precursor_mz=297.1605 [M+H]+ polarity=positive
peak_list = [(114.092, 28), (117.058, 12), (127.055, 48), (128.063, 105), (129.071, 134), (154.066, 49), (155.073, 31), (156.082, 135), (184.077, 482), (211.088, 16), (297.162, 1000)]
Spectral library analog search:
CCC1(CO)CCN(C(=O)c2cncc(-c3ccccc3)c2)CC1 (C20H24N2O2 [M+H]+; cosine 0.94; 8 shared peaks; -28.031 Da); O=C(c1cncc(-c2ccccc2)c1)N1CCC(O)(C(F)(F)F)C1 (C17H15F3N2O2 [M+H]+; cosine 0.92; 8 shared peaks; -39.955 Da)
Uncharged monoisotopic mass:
296.1525
Which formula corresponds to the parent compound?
C18H20N2O2
double_bond_equivalents:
10
Candidate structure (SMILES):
CC1(O)CCN(C(=O)c2cncc(-c3ccccc3)c2)CC1
Instrument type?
Bruker timsTOF Pro 2
Collision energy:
20/40/60 eV combined
CCS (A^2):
179.9
